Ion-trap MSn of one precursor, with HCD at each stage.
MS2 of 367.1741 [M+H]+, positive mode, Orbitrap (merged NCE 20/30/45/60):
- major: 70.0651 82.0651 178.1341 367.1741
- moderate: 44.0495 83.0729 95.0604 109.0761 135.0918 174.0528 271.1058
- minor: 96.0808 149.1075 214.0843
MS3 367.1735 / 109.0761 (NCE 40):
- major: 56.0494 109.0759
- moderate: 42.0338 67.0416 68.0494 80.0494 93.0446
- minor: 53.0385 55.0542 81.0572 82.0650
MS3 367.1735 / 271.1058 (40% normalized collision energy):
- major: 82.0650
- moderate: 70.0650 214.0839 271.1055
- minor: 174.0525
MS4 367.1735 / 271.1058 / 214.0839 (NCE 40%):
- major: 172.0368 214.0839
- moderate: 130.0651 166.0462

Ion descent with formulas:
C18H22F3N4O+, minus C12H13F3N2O gives C6H9N2+
C18H22F3N4O+, minus C5H8N2 gives C13H14F3N2O+, minus C2H3NO gives C11H11F3N+
Formula: C18H21F3N4O
Smiles: Cn1nccc1C1CCCN(CC(=O)Nc2cccc(C(F)(F)F)c2)C1
